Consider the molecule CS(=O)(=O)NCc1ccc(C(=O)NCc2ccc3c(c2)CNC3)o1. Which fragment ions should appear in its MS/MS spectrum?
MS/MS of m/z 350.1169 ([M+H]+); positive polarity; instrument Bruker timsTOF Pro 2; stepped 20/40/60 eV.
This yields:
m/z=100.111 rel_int=3 | m/z=117.066 rel_int=59 | m/z=130.065 rel_int=51 | m/z=131.073 rel_int=7 | m/z=132.082 rel_int=100 | m/z=163.018 rel_int=6 | m/z=240.111 rel_int=5 | m/z=252.104 rel_int=4 | m/z=350.117 rel_int=65
Collision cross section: 197.2
